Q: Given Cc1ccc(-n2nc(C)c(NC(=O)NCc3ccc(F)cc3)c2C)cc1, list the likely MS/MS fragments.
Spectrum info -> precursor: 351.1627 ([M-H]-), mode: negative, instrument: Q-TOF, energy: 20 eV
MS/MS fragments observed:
[122.044,6.6] [122.046,2.9] [C6H6N2O-] [144.071,3.6] [150.036,4.8] [C8H5FNO-] [200.120,100.0] [C12H14N3-] [351.161,18.6] [C20H20FN4O-]
Collision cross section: 196.0
